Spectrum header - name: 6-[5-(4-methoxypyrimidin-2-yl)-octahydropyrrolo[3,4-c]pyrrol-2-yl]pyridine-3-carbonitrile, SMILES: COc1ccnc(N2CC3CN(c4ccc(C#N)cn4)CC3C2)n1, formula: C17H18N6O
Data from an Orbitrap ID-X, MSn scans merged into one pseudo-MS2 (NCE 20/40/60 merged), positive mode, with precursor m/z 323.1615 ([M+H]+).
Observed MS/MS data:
+ ≤ 5 % | 81.045 [C4H5N2+], 103.029 [C6H3N2+], 111.055 [C5H7N2O+]
++ 5–30 % | 69.045 [C3H5N2+], 76.018 [C5H2N+], 109.039 [C5H5N2O+], 121.039 [C6H5N2O+], 132.055 [C7H6N3+], 138.066 [C6H8N3O+], 146.071 [C8H8N3+], 152.082 [C7H10N3O+]
+++ > 30 % | 323.162 [C17H19N6O+]
